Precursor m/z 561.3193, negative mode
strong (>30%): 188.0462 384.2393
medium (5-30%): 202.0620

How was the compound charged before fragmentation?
[M-H]-
Monoisotopic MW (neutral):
562.3268
Molecular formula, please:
C31H42N6O4
State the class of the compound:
Diazinanes / Piperazines
Please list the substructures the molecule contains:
methoxy, tertiary amine, urea, benzene ring, piperidine, piperazine, pyrimidine
Substance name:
Tandutinib
Structure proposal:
COc1cc2c(N3CCN(C(=O)Nc4ccc(OC(C)C)cc4)CC3)ncnc2cc1OCCCN1CCCCC1
Instrument:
Orbitrap ID-X
Energy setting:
merged NCE 20/30/60
